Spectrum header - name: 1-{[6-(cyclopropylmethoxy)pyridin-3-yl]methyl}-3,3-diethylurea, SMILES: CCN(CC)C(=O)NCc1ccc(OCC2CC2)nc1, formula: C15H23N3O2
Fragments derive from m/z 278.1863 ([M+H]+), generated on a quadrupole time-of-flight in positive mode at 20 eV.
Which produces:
**30-100%** 224.1399; 151.0507
**5-30%** 278.1866; 205.0977
**0-5%** 74.0965; 117.1027; 171.1495
CCS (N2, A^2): 172.8
